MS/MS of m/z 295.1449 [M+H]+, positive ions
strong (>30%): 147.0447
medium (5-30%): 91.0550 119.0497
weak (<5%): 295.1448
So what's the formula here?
C18H18N2O2
Write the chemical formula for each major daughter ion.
147.0447 C9H7O2+, 119.0497 C8H7O+, 91.0550 C7H7+
Which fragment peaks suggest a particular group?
91.0550 = benzyl/tropylium
Canonical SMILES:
O=C(c1ccc2c(c1)CCO2)N(Cc1ccccn1)C1CC1
Chemical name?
N-cyclopropyl-N-[(pyridin-2-yl)methyl]-2,3-dihydro-1-benzofuran-5-carboxamide
Which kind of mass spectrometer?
Bruker timsTOF Pro 2
Which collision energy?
20/40/60 eV combined
CCS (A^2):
169.9
